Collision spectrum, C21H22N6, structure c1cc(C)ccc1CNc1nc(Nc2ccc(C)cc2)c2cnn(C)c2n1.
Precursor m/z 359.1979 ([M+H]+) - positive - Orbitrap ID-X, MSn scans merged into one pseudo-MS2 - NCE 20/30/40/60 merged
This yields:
[105.0696,100.0] (C8H9+)
[359.1974,47.0] (C21H23N6+)
[79.0540,21.8] (C6H7+)
[103.0540,17.5] (C8H7+)
[77.0384,16.9] (C6H5+)
[95.0490,16.3]
[51.0229,14.9]
[255.1349,7.9] (C13H15N6+)
